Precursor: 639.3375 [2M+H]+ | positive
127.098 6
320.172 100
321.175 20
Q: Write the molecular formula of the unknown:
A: C15H21N5O3
Q: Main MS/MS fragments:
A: 320.172 C15H22N5O3+; 127.098 C5H11N4+
Q: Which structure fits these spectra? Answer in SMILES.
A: COc1ccc(CNC(=O)NC(C)c2nncn2C)cc1OC
Q: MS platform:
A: Bruker timsTOF Pro 2
Q: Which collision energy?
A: 20 eV
Q: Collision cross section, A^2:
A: 236.5
